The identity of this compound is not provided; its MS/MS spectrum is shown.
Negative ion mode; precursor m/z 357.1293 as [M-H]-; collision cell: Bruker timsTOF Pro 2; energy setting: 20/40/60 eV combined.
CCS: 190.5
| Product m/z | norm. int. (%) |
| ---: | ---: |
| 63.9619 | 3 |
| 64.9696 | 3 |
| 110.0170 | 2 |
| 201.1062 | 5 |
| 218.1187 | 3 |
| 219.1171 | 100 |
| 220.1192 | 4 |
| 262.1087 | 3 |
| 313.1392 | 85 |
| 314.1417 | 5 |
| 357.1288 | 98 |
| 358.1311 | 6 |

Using [M-H]-, the arithmetic 357.1293 + 1.0073 gives 358.1366 Da for M.
Formula: C16H23FN2O4S, +0.9 ppm, RDBE 6 (one of 88 candidates at 10 ppm).
Consistent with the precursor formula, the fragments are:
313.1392 C15H22FN2O2S-, loss of carbon dioxide (CO2)
219.1171 C9H19N2O2S-, loss of C7H3FO2
201.1062 C9H17N2OS-, loss of C7H5FO3
Cleavage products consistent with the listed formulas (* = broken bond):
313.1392 *c1cc(F)cc(S(=O)(=O)NCCN2CCCC(C)(C)C2)c1
219.1171 *S(=O)(=O)NCCN1CCCC(C)(C)C1
Final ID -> CC1(C)CCCN(CCNS(=O)(=O)c2cc(F)cc(C(=O)O)c2)C1 | C16H23FN2O4S
